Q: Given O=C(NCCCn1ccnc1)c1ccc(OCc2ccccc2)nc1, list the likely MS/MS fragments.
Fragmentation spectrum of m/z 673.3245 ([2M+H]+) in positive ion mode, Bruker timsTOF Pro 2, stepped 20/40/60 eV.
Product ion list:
91.054,87(C7H7+) 159.092,84 179.082,100(C9H11N2O2+) 212.071,111(C13H10NO2+) 269.129,522(C16H17N2O2+) 337.166,1000(C19H21N4O2+)
CCS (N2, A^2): 244.1
